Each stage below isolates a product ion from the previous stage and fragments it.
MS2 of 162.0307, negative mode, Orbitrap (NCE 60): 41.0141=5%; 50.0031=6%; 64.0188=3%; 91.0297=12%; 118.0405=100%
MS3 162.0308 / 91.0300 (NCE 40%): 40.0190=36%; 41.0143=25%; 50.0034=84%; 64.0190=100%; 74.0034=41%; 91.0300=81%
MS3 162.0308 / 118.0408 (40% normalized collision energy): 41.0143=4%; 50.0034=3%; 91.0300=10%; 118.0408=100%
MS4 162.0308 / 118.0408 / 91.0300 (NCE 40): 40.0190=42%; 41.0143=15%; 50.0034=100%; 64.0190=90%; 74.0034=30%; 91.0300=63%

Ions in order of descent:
C7H4N3O2-, minus CO2 gives C6H4N3-, minus CHN gives C5H3N2-
Which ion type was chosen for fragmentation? [M-H]-. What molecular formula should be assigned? C7H5N3O2. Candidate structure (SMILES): c12cc(C(=O)O)cnc1nc[nH]2. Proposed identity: 3H-IMIDAZO[4,5-B]PYRIDINE-6-CARBOXYLIC ACID.
